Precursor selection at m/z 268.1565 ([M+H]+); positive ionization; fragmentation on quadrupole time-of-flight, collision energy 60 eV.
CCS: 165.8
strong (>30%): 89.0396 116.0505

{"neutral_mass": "267.1484", "formula": "C15H17N5", "fragments": "116.0505 C8H6N+; 89.0396 C7H5+", "smiles": "N#Cc1cccc(CN2CCCCC2c2nnc[nH]2)c1"}
